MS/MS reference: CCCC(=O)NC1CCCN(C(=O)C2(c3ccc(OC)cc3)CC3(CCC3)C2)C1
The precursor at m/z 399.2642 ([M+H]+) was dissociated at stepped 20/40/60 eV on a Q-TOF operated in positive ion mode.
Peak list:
mz,intensity,formula
84.0814,3,C5H10N+
91.0550,5,C7H7+
121.0654,31,C8H9O+
127.0548,3,C10H7+
129.0702,4,C10H9+
133.0656,10,C9H9O+
144.0580,12,C10H8O+
145.0651,8,C10H9O+
147.0813,6,C10H11O+
158.0733,8,C11H10O+
159.0811,42,C11H11O+
171.1498,6,C9H19N2O+
172.0892,4,C12H12O+
173.0969,14,C12H13O+
201.1286,100,C14H17O+
399.2655,36,C24H35N2O3+
